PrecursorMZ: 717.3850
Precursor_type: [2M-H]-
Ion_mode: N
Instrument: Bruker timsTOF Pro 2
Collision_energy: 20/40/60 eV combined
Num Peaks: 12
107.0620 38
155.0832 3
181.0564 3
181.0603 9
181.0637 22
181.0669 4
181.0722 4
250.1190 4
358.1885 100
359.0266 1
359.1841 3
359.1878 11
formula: C18H25N5O3
fragments: 358.1885 C18H24N5O3-; 250.1190 C12H16N3O3-; 107.0620 C6H7N2-
rdbe: 9
name: 3-(3-methylpyridin-4-yl)-1-[(oxan-4-yl)[3-(propan-2-yl)-1,2,4-oxadiazol-5-yl]methyl]urea
smiles: Cc1cnccc1NC(=O)NC(c1nc(C(C)C)no1)C1CCOCC1
